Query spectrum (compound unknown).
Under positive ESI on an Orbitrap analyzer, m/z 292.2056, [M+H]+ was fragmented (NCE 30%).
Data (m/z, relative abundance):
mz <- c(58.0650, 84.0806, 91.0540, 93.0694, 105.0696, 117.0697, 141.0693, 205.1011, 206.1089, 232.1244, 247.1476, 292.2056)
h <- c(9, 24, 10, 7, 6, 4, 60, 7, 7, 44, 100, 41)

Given [M+H]+, one obtains M = 292.2056 - 1.0073 = 291.1983 Da.
There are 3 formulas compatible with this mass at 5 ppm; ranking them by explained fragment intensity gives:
C21H25N -1.3 ppm, 100%
C11H23F2N7 +0.1 ppm, 87%
C13H29N3O2S +0.9 ppm, 69%
Chosen: C21H25N. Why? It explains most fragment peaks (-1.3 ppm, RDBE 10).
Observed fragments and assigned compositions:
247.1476 C19H19+, loss of dimethylamine or ethylamine (C2H7N)
232.1244 C18H16+, loss of C3H10N
206.1089 C16H14+, loss of C5H12N
205.1011 C16H13+, loss of C5H13N
141.0693 C11H9+, loss of C10H17N
84.0806 C5H10N+, loss of C16H16
58.0650 C3H8N+, loss of C18H18; dimethyliminium
Chemical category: Benzenoids > Anthracenes
Identified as Melitracen (C21H25N); SMILES: CN(C)CCC=C1c2ccccc2C(C)(C)c2ccccc21
